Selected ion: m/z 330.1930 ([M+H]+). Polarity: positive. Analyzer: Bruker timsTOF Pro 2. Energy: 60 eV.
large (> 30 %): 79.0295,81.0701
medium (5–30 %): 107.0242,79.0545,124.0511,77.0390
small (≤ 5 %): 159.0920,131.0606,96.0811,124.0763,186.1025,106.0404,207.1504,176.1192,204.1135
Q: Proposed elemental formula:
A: C17H23N5O2
Q: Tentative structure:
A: CC(C)(C)c1noc(C2(NC(=O)c3cnccn3)CCCCC2)n1
